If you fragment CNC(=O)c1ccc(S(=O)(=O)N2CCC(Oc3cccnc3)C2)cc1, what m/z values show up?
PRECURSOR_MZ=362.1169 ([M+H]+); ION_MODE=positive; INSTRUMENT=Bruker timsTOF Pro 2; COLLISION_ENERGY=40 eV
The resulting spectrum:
96.0449(999)[C5H6NO+]  103.0185(127)[C7H3O+]  105.0342(25)[C7H5O+]  106.0660(65)[C7H8N+]  134.0608(413)[C8H8NO+]  145.0895(22)  172.0763(33)  173.0840(25)  198.0224(88)[C8H8NO3S+]  236.0379(42)[C11H10NO3S+]  267.0802(39)[C12H15N2O3S+]  267.1130(159)  331.0748(61)[C16H15N2O4S+]
CCS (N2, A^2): 174.5
